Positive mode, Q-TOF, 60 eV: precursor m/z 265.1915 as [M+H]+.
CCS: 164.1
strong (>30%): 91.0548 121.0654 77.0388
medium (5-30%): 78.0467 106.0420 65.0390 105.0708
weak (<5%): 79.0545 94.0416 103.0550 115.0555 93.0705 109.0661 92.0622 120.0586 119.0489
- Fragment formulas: 121.0654 C8H9O+; 106.0420 C7H6O+; 105.0708 C8H9+; 91.0548 C7H7+; 79.0545 C6H7+; 78.0467 C6H6+; 77.0388 C6H5+; 65.0390 C5H5+
- Give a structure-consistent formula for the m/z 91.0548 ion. C7H7+
- The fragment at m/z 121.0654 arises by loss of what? C7H16N2O
- Based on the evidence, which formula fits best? C15H24N2O2
- Predicted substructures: amide; methoxy; tertiary amine; benzene ring
- In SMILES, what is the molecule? COc1cccc(CC(C)(C)NC(=O)CN(C)C)c1
